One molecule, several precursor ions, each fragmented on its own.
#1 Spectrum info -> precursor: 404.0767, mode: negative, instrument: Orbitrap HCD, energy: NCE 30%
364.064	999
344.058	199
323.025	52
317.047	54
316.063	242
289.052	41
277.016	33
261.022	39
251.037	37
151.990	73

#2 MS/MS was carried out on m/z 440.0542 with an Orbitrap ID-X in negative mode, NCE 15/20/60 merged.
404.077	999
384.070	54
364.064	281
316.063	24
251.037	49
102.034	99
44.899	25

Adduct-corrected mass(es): 405.0840 from 404.0767 as [M-H]-, 405.0848 from 440.0542 as [M+Cl]-.
formula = C20H15ClF3N3O
fragments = from the [M-H]- precursor, 364.064 C20H12ClFN3O-, 344.058 C20H11ClN3O-, 317.047 C19H10ClN2O-, 316.063 C19H11ClN3-, 151.990 C7H3ClNO-
smiles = N#Cc1ccc(C2(C3CC3)c3cc(Cl)ccc3NC(=O)N2CC(F)(F)F)cc1
